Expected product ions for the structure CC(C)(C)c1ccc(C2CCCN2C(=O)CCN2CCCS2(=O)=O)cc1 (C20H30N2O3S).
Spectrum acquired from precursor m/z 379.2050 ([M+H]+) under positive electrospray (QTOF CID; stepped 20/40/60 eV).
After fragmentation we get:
strong (>30%): 134.027 [C4H8NO2S+] 379.206 [C20H31N2O3S+]
medium (5-30%): 131.086 [C10H11+] 187.149 [C14H19+] 204.175 [C14H22N+]
weak (<5%): 70.066 [C4H8N+] 129.070 [C10H9+] 176.038 [C6H10NO3S+] 193.065 205.065 245.096 323.143 [C16H23N2O3S+]
